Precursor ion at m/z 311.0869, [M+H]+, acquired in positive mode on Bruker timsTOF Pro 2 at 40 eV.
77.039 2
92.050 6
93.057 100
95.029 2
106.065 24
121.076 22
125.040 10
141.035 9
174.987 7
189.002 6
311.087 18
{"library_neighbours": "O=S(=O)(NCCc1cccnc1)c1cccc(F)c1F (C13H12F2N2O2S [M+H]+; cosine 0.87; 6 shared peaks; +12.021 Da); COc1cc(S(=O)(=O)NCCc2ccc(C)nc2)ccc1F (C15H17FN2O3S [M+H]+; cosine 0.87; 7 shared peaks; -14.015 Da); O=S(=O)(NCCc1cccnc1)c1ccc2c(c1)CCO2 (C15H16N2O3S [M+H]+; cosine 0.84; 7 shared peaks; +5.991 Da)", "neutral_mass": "310.0787", "candidate_formulas": "C22H11FO (+0.7 ppm), C14H15FN2O3S (+2.8 ppm), C12H12F2N6S (-5.2 ppm), C9H16ClFN6OS (+5.6 ppm); 67 CHNOPSFCl formulas within 10 ppm", "formula": "C14H15FN2O3S", "precursor_ion": "C14H16FN2O3S+", "smiles": "COc1ccc(S(=O)(=O)NCCc2cccnc2)cc1F"}
